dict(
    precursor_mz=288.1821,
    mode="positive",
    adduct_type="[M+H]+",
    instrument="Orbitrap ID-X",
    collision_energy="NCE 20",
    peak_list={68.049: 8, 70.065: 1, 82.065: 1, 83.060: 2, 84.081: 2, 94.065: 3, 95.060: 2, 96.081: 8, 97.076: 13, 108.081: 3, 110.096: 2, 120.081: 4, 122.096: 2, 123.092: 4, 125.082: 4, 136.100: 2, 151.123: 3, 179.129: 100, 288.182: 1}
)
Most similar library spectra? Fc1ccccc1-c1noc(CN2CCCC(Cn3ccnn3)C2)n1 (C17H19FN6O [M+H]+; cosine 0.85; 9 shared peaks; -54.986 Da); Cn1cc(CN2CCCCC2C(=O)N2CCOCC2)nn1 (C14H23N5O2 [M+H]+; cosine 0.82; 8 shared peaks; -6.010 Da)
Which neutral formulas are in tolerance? C7H23ClFN9 (-0.3 ppm), C15H21N5O (+0.7 ppm), C15H29NS2 (+2.4 ppm), C12H22FN5O2 (-3.2 ppm)
Which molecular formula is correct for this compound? C15H21N5O
m/z 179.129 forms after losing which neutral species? C6H7NO
Give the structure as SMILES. Cc1cccnc1OC1CCN(Cc2cn(C)nn2)CC1
